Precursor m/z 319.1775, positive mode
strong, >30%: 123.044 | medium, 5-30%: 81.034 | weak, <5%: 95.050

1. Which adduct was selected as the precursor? [M+H]+
2. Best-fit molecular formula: C16H22N4O3
3. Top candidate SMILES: Cc1cc(C(=O)NC2CCN(Cc3nnc(C)o3)CC2)c(C)o1
4. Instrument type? Bruker timsTOF Pro 2
5. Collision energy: 60 eV
6. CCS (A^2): 180.2
